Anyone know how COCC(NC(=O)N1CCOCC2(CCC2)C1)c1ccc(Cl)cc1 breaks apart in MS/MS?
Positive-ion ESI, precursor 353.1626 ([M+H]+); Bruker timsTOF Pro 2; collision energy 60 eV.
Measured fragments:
Major (>30%): 81.070 [C6H9+] / 79.055 [C6H7+] / 102.047 [C8H6+] / 137.016 [C8H6Cl+] / 134.073 / 101.039 [C8H5+] / 91.055 [C7H7+]
Moderate (5-30%): 77.039 [C6H5+]
Collision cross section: 184.8
